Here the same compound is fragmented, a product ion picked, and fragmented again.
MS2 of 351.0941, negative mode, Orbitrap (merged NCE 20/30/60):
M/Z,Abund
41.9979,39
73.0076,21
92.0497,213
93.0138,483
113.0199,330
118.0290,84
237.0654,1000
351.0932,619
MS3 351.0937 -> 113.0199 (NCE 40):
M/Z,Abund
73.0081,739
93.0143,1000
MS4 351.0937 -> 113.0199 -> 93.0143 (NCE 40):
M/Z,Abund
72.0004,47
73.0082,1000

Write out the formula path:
C20H13F2N2O2- -(C14H10N2O2)-> C6H3F2- -(FH)-> C6H2F-
{"adduct": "[M-H]-", "formula": "C20H14F2N2O2", "smiles": "c1(C(=O)Nc2ccccc2)ccc(NC(=O)c2cc(F)ccc2F)cc1"}
